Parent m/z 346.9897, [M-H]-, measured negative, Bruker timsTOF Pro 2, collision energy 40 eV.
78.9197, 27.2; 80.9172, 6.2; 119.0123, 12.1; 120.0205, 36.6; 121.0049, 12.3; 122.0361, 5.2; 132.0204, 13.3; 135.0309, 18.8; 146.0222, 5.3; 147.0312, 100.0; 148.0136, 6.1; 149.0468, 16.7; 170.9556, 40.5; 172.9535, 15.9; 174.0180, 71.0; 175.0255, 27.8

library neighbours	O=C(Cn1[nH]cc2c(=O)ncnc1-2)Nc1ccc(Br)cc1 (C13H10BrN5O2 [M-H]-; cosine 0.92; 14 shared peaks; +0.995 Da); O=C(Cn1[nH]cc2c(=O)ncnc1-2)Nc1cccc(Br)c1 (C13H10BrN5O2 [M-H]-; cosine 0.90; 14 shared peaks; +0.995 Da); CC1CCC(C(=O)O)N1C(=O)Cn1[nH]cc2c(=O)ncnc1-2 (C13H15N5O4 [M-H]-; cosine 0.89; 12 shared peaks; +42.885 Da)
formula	C12H9BrN6O2
fragments	175.0255 C7H3N4O2-, 174.0180 C7H2N4O2-, 170.9556 C5H4BrN2-, 147.0312 C6H3N4O-, 120.0205 C5H2N3O-
smiles	O=C(Cn1[nH]cc2c(=O)ncnc1-2)Nc1ccc(Br)cn1
name	N-(5-bromopyridin-2-yl)-2-{4-oxo-1H,2H,4H-pyrazolo[3,4-d]pyrimidin-1-yl}acetamide
